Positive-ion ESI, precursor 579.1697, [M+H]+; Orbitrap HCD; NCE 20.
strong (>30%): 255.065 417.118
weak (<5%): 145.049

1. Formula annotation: C27H30O14
2. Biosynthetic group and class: Shikimates and Phenylpropanoids; Flavonoids
3. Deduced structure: O=c1cc(-c2ccccc2)oc2cc(OC3OC(COC4OC(CO)C(O)C(O)C4O)C(O)C(O)C3O)cc(O)c12
4. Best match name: Chrysin 7-O-beta-gentiobioside
5. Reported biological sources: Spartium junceum
